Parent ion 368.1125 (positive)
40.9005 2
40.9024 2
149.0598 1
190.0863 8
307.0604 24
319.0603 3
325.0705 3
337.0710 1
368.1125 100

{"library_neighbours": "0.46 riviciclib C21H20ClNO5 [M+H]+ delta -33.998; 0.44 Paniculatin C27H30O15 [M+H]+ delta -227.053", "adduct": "[M+H]+", "formula": "C20H17NO6", "class": "Alkaloids and derivatives / Phthalide isoquinolines", "smiles": "CN1CCc2cc3c(cc2C1C1OC(=O)c2c1ccc1c2OCO1)OCO3", "name": "bicuculline", "reported_from": "Fumaria parviflora, Fumaria vaillantii, Corydalis sibirica and 44 more", "instrument": "Orbitrap ID-X", "collision_energy": "20% (normalized)"}
